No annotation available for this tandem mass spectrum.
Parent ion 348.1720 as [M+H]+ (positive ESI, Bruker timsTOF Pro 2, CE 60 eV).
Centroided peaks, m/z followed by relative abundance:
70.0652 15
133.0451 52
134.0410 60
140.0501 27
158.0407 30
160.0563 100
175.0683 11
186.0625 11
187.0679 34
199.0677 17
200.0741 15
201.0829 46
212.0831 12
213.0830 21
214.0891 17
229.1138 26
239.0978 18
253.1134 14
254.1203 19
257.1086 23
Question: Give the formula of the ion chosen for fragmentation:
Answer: C18H23FN3O3+
Question: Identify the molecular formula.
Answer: C18H22FN3O3
Question: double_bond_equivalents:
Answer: 9
Question: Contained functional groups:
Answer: amide, alcohol, methoxy, aniline nitrogen, benzene ring, pyridine, piperidine
Question: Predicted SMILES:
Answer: COCc1cc(N2CCCC(O)(CC(N)=O)C2)c2cc(F)ccc2n1
Question: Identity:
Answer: 2-{1-[6-fluoro-2-(methoxymethyl)quinolin-4-yl]-3-hydroxypiperidin-3-yl}acetamide
